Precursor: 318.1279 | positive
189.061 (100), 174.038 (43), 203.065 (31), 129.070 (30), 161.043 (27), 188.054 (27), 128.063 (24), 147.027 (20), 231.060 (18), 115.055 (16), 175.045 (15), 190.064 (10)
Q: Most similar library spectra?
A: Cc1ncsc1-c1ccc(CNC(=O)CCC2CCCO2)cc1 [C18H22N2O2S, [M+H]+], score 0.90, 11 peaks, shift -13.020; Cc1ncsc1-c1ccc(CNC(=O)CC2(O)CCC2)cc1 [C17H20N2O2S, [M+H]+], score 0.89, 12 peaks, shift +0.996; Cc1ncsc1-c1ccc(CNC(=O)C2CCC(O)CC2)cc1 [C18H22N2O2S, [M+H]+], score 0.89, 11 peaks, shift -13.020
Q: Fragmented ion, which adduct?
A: [M+H]+
Q: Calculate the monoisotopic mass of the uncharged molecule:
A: 317.1198
Q: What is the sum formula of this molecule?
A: C16H19N3O2S
Q: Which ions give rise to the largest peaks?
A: 231.060 C12H11N2OS+; 203.065 C11H11N2S+; 189.061 C11H11NS+; 188.054 C11H10NS+; 174.038 C10H8NS+
Q: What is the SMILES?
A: CC(=O)N(C)CC(=O)NCc1ccc(-c2scnc2C)cc1
Q: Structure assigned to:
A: N-{[4-(4-methyl-1,3-thiazol-5-yl)phenyl]methyl}-2-(N-methylacetamido)acetamide
Q: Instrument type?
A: Bruker timsTOF Pro 2
Q: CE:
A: 60 eV
Q: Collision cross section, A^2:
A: 185.7
